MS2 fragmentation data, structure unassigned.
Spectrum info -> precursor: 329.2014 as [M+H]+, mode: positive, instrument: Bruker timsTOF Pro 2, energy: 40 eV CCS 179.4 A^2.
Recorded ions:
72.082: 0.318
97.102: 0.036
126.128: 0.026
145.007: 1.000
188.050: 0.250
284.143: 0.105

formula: C15H28N4O2S
smiles: CN(C)CCN(CC1CCCCC1)S(=O)(=O)c1cnn(C)c1
name: N-(cyclohexylmethyl)-N-[2-(dimethylamino)ethyl]-1-methyl-1H-pyrazole-4-sulfonamide
